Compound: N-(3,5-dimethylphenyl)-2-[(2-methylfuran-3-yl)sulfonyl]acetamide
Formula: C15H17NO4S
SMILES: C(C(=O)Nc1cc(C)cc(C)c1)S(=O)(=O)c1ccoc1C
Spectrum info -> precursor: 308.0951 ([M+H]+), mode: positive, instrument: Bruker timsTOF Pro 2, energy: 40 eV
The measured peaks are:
162.0922[5] [C10H12NO+] 147.0688[5] [C9H9NO+] 145.0897[23] [C10H11N+] 144.9963[64] [C5H5O3S+] 134.0974[13] [C9H12N+] 122.0974[100] [C8H12N+] 107.0747[33] 106.0681[6] 105.0708[25] [C8H9+] 97.0290[27] 81.0340[5] [C5H5O+]
Collision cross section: 173.0
